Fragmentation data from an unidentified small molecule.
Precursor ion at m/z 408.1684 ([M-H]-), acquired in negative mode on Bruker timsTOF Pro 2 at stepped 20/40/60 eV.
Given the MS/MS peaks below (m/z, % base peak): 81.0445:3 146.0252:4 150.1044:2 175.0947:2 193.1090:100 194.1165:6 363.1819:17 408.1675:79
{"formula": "C21H23N5O4", "smiles": "NC(=O)c1cc(C2CCCN(C(=O)CCCN3C(=O)c4ccccc4C3=O)C2)n[nH]1"}
